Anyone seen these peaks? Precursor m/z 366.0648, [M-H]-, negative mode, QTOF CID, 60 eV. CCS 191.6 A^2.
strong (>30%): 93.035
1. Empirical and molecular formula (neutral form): C19H14ClN3O3
2. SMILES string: NC(=O)c1ccc(Cl)c(NC(=O)c2ccnc(Oc3ccccc3)c2)c1
